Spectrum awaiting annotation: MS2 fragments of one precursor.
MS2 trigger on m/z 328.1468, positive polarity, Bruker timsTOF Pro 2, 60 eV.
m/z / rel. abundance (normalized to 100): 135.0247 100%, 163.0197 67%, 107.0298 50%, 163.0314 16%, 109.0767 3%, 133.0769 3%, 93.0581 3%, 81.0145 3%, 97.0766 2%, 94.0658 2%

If [M+H]+ is correct, the neutral compound is 328.1468 - 1.0073 = 327.1395 Da.
We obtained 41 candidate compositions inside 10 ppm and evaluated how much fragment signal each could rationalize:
C15H19F2N3O3 +0.2 ppm, 100%
C11H18FN9S +1.6 ppm, 100%
C18H18FN3O2 +3.7 ppm, 100%
Equal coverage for C18H18FN3O2 and C15H19F2N3O3 in the MS/MS; the formula we report is C18H18FN3O2 (+3.7 ppm, RDBE 11).
Fragment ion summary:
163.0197 C9H4FO2+, loss of C9H15N3
135.0247 C8H4FO+, loss of C10H15N3O
107.0298 C7H4F+, loss of C11H15N3O2
Here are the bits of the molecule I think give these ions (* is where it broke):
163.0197 *C(=O)c1ccc(F)c2occc12
135.0247 *c1ccc(F)c2occc12
The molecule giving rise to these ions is C1CCC(c2cn(C)nc2C)N1C(=O)c1ccc(F)c2occc12 (C18H18FN3O2).
